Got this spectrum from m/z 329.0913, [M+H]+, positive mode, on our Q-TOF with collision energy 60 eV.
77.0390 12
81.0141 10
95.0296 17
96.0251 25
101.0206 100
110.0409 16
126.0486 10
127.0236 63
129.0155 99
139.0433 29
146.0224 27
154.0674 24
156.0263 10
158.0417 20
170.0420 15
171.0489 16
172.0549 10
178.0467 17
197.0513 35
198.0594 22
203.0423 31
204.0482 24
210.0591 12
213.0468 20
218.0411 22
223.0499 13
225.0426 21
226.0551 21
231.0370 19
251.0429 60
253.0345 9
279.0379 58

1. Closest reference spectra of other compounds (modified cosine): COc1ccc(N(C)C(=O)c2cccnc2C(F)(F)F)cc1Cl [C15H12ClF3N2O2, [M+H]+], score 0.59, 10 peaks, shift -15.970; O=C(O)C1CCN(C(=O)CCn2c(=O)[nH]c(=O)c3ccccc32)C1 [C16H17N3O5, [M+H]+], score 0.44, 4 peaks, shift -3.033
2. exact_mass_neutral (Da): 328.0835
3. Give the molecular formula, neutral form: C15H12F4N2O2
4. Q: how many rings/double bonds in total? 9
5. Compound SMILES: COc1ccc(N(C)C(=O)c2cccnc2C(F)(F)F)cc1F
